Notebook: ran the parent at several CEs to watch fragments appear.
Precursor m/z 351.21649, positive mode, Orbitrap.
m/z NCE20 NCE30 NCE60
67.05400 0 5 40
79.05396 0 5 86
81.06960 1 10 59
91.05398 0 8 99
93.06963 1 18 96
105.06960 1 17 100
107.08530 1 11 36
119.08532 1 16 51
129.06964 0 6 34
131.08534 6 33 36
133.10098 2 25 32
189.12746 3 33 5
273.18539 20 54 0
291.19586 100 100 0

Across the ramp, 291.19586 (C18H27O3+) is the base peak at the low end and 105.06960 (C8H9+) at the high end.
{"adduct": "[M+H]+", "fragments": "291.19586 C18H27O3+; 273.18539 C18H25O2+; 189.12746 C13H17O+; 133.10098 C10H13+; 131.08534 C10H11+; 129.06964 C10H9+; 119.08532 C9H11+; 107.08530 C8H11+", "formula": "C20H30O5", "smiles": "O(C(C)=O)C(CCCCC1=C(CC=CCC)C(=O)CC1)CCC(=O)O", "name": "4-acetyloxy-8-(3-oxo-2-pent-2-enylcyclopenten-1-yl)octanoic acid"}
